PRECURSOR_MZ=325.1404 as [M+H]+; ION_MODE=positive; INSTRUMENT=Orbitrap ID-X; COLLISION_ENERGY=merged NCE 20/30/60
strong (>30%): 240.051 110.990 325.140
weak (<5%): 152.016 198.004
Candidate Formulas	C16H24N2OS2 (+0.4 ppm), C11H17ClN10 (+1.6 ppm), C11H19F3N6S (-3.9 ppm), C13H17FN6O3 (-4.6 ppm), C14H29O2PS2 (-4.7 ppm); 24 CHNOPSFCl formulas within 5 ppm
Formula	C16H24N2OS2
Fragments	240.051 C11H14NOS2+; 198.004 C8H8NOS2+; 152.016 C7H6NOS+; 110.990 C5H3OS+
Smiles	O=C(c1cccs1)N1CCCSCC1CN1CCCCC1
